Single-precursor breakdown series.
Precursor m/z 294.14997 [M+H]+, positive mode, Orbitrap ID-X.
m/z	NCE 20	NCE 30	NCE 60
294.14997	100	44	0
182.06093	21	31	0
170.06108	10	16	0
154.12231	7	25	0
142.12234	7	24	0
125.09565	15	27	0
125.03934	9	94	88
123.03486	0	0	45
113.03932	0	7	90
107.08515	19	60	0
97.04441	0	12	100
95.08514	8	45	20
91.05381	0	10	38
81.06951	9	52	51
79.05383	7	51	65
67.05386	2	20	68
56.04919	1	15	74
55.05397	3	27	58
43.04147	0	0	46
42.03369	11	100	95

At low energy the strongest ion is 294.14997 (C16H21FNO3+), but at high energy 97.04441 (C6H6F+) outgrows it.
{"formula": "C16H20FNO3", "smiles": "N1(C(=O)COc2cccc(F)c2)CC(C2CCOCC2)C1"}
